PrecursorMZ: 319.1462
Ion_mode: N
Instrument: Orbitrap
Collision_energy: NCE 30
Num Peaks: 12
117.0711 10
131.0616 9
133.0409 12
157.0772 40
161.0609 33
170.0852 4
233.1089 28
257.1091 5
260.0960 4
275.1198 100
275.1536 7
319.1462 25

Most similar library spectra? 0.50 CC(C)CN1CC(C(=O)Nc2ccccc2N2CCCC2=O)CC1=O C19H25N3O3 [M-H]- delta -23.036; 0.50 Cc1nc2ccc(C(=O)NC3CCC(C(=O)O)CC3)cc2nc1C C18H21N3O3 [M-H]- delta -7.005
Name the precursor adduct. [M-H]-
Formulas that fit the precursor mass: C8H23F2N6O3P (-0.8 ppm), C20H20N2O2 (+3.1 ppm), C12H25ClN6S (-4.7 ppm); 19 CHNOPSFCl formulas within 5 ppm
Determine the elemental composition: C20H20N2O2
What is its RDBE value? 12
Give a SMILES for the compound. Cc1ccc(C2Nc3ccccc3NC3=C2C(=O)OC(C)C3)cc1
